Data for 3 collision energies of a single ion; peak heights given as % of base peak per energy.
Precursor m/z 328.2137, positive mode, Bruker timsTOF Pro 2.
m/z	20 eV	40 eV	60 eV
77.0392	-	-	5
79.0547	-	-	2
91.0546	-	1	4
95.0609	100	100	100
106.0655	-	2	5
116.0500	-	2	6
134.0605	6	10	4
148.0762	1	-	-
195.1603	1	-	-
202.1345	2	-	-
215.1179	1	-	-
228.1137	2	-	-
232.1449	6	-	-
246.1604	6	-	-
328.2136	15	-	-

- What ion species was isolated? [M+H]+
- What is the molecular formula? C18H25N5O
- Proposed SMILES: C(c1cnn(C)c1)N1CCCN(C(=O)c2ccccc2NC)CC1
- Identified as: N-methyl-2-{4-[(1-methyl-1H-pyrazol-4-yl)methyl]-1,4-diazepane-1-carbonyl}aniline
